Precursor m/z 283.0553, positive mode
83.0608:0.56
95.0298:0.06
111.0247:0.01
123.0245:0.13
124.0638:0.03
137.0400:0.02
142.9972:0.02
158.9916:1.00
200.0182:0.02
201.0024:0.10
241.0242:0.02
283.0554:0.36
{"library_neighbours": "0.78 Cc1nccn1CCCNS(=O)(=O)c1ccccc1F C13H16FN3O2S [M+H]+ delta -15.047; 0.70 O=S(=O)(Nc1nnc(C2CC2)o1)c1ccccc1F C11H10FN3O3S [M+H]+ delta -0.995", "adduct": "[M+H]+", "neutral_mass": "282.0474", "candidate_formulas": "C12H11FN2O3S (+2.1 ppm), C9H16Cl2N4S (+2.7 ppm), C12H11F5S (-7.6 ppm), C13H12FO4P (+8.2 ppm); 54 CHNOPSFCl formulas within 10 ppm", "formula": "C12H11FN2O3S", "fragments": "158.9916 C6H4FO2S+; 95.0298 C6H4F+; 83.0608 C4H7N2+", "groups": "sulfone, benzene ring, aryl fluoride", "smiles": "O=S(=O)(Cc1nc(C2CC2)no1)c1ccccc1F", "instrument": "Bruker timsTOF Pro 2", "collision_energy": "20 eV", "ccs": "156.4"}
